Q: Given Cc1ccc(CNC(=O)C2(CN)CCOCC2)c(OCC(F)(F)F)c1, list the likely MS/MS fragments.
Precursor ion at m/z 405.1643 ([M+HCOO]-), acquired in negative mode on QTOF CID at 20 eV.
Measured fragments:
mz:160.0570 int:4.7, mz:339.1527 int:100.0 C17H21F2N2O3-, mz:343.1411 int:56.7, mz:359.1589 int:49.2 C17H22F3N2O3-
Ion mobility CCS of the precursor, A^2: 190.5
